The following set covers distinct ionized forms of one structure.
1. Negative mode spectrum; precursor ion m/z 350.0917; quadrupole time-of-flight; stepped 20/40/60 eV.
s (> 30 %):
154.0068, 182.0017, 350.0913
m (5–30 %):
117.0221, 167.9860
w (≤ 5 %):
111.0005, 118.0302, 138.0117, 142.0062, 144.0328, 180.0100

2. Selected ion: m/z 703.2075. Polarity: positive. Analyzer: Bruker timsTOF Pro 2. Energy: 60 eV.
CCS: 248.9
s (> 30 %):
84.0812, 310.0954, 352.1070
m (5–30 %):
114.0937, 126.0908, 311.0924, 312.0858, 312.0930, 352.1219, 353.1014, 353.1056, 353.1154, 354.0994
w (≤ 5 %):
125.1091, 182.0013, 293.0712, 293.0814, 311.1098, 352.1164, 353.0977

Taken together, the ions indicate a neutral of 351.0990 from 350.0917 as [M-H]-, 351.1001 from 703.2075 as [2M+H]+.
formula: C16H18ClN3O4
fragments: from the [2M+H]+ precursor, 310.0954 C14H17ClN3O3+, 126.0908 C7H12NO+, 84.0812 C5H10N+
smiles: CC(=O)N1CCC(NC(=O)Cn2c(=O)oc3cc(Cl)ccc32)CC1
